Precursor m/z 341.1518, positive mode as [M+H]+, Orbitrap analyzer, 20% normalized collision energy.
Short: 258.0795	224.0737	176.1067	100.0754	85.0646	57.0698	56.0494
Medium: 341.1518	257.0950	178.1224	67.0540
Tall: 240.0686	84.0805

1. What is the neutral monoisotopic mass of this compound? 340.1457
2. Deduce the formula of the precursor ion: C16H25N2O4S+
3. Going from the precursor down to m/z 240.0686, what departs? C5H11NO
4. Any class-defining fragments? 57.0698 = butyl cation
5. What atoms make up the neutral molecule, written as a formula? C16H24N2O4S
6. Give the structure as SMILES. CC(C)(C)C(=O)Nc1ccc(S(=O)(=O)NCC2CCCO2)cc1
